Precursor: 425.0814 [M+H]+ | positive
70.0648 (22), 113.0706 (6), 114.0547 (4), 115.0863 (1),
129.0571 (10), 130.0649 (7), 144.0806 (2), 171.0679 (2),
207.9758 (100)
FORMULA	C17H21BrN4O4
CLASS	Amino acids, peptides, and analogues
GROUPS	carboxylic acid; amide; urea; benzene ring; indole; aryl bromide
SMILES	NC(=O)NCCCC(NC(=O)CCn1ccc2c(Br)cccc21)C(=O)O
NAME	EiM08-12025
INSTRUMENT	Orbitrap ID-X
COLLISION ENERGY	NCE 60
